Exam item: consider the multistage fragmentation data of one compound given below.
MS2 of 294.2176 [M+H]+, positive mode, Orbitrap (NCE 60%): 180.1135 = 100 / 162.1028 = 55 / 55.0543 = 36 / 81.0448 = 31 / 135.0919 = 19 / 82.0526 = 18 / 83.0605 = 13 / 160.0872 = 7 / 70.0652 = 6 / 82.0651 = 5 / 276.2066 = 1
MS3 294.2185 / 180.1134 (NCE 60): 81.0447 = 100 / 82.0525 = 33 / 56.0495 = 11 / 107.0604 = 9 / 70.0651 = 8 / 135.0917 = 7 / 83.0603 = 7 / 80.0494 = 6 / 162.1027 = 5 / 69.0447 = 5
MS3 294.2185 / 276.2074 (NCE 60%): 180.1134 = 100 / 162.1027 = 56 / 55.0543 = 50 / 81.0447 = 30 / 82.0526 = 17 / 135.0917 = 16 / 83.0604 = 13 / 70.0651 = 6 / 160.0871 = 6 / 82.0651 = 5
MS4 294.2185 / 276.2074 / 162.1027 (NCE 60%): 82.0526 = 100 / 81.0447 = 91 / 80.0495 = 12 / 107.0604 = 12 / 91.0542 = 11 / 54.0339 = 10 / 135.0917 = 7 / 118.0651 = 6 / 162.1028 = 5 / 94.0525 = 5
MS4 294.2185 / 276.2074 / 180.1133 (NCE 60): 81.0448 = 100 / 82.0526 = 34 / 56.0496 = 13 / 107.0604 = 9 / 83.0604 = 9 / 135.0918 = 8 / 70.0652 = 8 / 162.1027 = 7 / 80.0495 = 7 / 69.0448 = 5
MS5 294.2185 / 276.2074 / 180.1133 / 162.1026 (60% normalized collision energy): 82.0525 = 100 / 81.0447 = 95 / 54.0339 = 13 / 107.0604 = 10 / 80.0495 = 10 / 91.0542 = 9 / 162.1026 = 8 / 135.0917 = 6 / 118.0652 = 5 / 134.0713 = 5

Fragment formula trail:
C16H28N3O2+, minus C7H14O gives C9H14N3O+
C16H28N3O2+, minus H2O gives C16H26N3O+, minus C7H14O gives C9H12N3+
C16H28N3O2+, minus H2O gives C16H26N3O+, minus C7H12 gives C9H14N3O+, minus H2O gives C9H12N3+
1. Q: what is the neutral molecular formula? C16H27N3O2
2. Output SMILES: CC1CCC(n2cnc(CC(CCCN)C(=O)O)c2)CC1
